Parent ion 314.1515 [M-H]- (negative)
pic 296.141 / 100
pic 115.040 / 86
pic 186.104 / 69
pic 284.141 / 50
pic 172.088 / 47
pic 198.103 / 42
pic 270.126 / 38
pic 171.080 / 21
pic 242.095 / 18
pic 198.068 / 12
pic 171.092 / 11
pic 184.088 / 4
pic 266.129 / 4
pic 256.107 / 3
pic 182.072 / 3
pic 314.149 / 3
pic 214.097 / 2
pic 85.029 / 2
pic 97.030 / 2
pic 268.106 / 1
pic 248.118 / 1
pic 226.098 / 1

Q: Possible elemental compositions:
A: C17H21N3O3 (+1.5 ppm), C14H28ClF2NS (-3.6 ppm), C13H25F3NO2P (+4.0 ppm), C17H21F4N (-7.1 ppm), C12H27FNO5P (-7.3 ppm); 34 CHNOPSFCl formulas within 10 ppm
Q: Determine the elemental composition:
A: C17H21N3O3
Q: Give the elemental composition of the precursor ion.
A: C17H20N3O3-
Q: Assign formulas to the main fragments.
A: 296.141 C17H18N3O2-; 284.141 C16H18N3O2-; 270.126 C15H16N3O2-; 242.095 C13H12N3O2-; 198.103 C12H12N3-; 198.068 C11H8N3O-; 186.104 C11H12N3-; 172.088 C10H10N3-
Q: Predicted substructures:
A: amide, alcohol, benzene ring, pyrazole
Q: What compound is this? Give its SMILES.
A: Cc1ccccc1-c1cc(NC(=O)C2CCCO2)n(CCO)n1
Q: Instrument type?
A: Bruker timsTOF Pro 2
Q: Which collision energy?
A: 40 eV
Q: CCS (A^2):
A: 181.3
